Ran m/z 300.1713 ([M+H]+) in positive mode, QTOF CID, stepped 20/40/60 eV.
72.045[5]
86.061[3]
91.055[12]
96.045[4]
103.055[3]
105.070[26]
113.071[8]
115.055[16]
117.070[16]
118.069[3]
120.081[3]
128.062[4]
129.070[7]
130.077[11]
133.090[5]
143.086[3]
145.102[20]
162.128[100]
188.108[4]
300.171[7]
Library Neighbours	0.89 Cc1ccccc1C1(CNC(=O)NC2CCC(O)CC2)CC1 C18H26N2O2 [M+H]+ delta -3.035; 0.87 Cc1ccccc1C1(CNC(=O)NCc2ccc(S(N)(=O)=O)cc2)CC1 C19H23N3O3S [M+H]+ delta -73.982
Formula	C17H21N3O2
Fragments	162.128 C11H16N+; 145.102 C11H13+; 105.070 C8H9+
Smiles	n1oc(C)c(NC(=O)NCC2(c3ccccc3C)CC2)c1C
